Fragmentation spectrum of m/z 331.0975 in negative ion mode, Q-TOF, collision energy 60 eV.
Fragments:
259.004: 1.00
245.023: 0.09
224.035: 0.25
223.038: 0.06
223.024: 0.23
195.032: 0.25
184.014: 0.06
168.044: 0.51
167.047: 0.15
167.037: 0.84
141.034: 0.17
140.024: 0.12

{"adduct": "[M-H]-", "formula": "C16H17ClN4O2", "smiles": "CN1C(=O)C(C)(C)COc2ccc(Nc3ncncc3Cl)cc21"}
